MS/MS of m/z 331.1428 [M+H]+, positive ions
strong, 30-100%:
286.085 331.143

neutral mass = 330.1360
candidate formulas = C12H24ClFN2O5 (-0.8 ppm), C15H29Cl2FS (+1.3 ppm), C16H19ClN6 (-1.4 ppm); 29 CHNOPSFCl formulas within 5 ppm
formula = C16H19ClN6
smiles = CN(C)CCCNc1ncnc2c1cnn2-c1ccc(Cl)cc1
instrument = Orbitrap ID-X
collision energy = NCE 20%
